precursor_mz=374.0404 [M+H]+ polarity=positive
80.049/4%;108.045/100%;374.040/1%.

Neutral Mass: 373.0322
Formula: C14H16ClN3O3S2
Groups: amide, sulfonamide, piperazine, thiophene, aryl chloride
Smiles: Cn1ccc(C(=O)N2CCN(S(=O)(=O)c3ccc(Cl)s3)CC2)c1
Instrument: Bruker timsTOF Pro 2
Collision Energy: 20/40/60 eV combined
Ccs: 183.5
